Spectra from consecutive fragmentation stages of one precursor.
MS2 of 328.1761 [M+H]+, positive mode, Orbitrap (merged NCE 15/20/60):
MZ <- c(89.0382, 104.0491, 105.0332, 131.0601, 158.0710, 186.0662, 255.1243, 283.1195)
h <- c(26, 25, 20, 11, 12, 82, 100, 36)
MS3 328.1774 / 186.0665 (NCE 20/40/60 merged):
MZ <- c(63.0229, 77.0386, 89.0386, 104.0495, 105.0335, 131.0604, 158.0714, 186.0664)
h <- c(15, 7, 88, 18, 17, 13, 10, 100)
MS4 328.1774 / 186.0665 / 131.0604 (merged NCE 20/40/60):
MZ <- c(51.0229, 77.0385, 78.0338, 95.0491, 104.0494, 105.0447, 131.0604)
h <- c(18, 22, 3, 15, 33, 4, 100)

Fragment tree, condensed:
C17H22N5O2+, minus C7H14N2O gives C10H8N3O+, minus C2HNO gives C8H7N2+
Formula: C17H21N5O2
Smiles: n1(Cc2ccc(C(=O)N3CCCC3C(=O)N(C)C)cc2)cncn1
